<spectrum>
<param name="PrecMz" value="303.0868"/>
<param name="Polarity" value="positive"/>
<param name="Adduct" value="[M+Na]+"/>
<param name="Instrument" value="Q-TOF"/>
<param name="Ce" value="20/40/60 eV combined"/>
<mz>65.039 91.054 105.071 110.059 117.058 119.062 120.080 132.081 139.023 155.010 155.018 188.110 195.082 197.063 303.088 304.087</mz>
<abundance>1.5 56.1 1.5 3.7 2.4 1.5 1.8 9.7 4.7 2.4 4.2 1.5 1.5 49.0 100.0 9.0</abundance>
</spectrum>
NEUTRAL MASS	280.0979
PRECURSOR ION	C14H17ClN2NaO2+
FRAGMENTS	132.081 C9H10N+, 110.059 C6H8NO+, 91.054 C7H7+
FORMULA	C14H17ClN2O2
RDBE	7
SMILES	Cc1c(Cl)cccc1C(=O)NCC1CCCC(=O)N1
